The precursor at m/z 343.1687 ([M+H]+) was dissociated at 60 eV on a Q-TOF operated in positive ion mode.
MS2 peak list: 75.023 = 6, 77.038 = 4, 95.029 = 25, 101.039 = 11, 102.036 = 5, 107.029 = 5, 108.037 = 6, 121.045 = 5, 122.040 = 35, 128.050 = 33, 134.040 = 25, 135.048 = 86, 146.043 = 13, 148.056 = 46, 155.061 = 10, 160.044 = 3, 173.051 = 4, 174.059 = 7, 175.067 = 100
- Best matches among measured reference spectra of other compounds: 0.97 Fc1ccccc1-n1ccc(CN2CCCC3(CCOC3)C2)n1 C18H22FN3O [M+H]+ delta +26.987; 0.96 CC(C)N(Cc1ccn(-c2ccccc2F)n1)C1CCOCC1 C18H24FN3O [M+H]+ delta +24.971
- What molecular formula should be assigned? C17H19FN6O
- What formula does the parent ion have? C17H20FN6O+
- What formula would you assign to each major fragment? 175.067 C10H8FN2+, 174.059 C10H7FN2+, 173.051 C10H6FN2+, 155.061 C10H7N2+, 128.050 C9H6N+, 95.029 C6H4F+, 77.038 C6H5+, 75.023 C6H3+
- Give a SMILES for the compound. COC1CC(c2ncn[nH]2)N(Cc2ccn(-c3ccccc3F)n2)C1
